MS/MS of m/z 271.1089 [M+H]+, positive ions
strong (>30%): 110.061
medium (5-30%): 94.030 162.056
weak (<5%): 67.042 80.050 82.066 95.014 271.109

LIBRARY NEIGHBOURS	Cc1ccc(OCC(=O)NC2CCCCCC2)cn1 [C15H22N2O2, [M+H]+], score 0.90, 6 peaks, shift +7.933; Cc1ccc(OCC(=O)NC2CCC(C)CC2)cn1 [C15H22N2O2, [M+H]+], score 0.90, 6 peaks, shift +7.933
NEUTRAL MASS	270.1004
FORMULA	C15H14N2O3
PRECURSOR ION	C15H15N2O3+
SMILES	Cc1ccc(OCc2nc(-c3ccco3)oc2C)cn1
INSTRUMENT	Bruker timsTOF Pro 2
COLLISION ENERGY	stepped 20/40/60 eV
